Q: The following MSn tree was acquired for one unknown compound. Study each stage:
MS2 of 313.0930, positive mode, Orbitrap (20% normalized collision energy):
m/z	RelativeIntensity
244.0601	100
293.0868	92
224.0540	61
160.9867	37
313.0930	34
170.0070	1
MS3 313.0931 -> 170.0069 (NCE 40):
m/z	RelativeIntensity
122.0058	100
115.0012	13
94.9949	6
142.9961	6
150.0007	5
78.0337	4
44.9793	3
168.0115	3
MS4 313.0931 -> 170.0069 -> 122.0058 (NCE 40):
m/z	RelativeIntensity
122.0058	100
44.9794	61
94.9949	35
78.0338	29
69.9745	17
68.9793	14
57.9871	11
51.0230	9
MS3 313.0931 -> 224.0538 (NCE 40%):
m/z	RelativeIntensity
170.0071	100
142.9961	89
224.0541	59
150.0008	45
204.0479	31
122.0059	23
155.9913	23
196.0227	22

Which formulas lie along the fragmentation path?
C13H15F2N4OS+ -(C6H10FN3)-> C7H5FNOS+ -(CHFO)-> C6H4NS+
C13H15F2N4OS+ -(C2H4FN3)-> C11H11FNOS+
adduct	[M+H]+
formula	C13H14F2N4OS
smiles	O=C(c1ccsc1C(F)F)N1CCCC(n2cncn2)C1
